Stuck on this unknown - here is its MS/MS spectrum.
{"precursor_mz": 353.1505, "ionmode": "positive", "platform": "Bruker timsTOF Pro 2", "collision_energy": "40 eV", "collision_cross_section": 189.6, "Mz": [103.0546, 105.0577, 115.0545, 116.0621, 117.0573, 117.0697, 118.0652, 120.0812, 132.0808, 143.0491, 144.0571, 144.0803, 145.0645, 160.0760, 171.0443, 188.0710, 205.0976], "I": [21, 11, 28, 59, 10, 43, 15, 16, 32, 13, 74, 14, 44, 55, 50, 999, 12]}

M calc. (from [M+H]+): 353.1505 - 1.0073 = 352.1432 Da
We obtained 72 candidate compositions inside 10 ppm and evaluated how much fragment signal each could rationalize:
C17H21FN2O5 -0.6 ppm, 100%
C13H20N8O2S +0.7 ppm, 100%
C20H20N2O4 +2.6 ppm, 100%
C15H21ClN6O2 +5.0 ppm, 100%
C10H19ClF2N10 -5.3 ppm, 95%
Tie-break: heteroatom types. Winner C20H20N2O4 (+2.6 ppm, RDBE 12); runner-up C17H21FN2O5 needs more element kinds.
Taking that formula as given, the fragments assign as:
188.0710 C11H10NO2+, loss of C9H11NO2
171.0443 C11H7O2+, loss of C9H14N2O2
160.0760 C10H10NO+, loss of C10H11NO3
145.0645 C10H9O+, loss of C10H12N2O3
144.0571 C10H8O+, loss of C10H13N2O3
117.0697 C9H9+, loss of C11H12N2O4
116.0621 C9H8+, loss of C11H13N2O4
Everything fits N1C(=O)CCCc2cc(C(=O)NC(C)(C(=O)O)c3ccccc3)ccc21, a C20H20N2O4 molecule.
